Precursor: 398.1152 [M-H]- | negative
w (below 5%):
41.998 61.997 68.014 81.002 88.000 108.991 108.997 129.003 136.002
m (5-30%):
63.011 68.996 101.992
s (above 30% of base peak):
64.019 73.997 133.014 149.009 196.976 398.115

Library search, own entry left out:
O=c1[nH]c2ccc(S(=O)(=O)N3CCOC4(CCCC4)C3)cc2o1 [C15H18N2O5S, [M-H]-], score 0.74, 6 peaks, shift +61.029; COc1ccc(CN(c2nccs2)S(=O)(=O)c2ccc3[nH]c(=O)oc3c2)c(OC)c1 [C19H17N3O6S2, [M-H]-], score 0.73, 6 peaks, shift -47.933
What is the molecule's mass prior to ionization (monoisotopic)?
399.1228
Formula:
C18H20F3N3O2S
For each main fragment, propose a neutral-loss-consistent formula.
196.976 C5H2F3NO2S-, 68.996 CF3-, 64.019 C4H2N-, 63.011 C4HN-
Neutral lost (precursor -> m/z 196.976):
C13H17N2
Putative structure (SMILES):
Cc1ccc2c(c1)C1CN(C)CCC1N2S(=O)(=O)c1c[nH]c(C(F)(F)F)c1
Instrument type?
Orbitrap ID-X, MSn scans merged into one pseudo-MS2
CE:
stepped or merged NCE 20/40/45/60
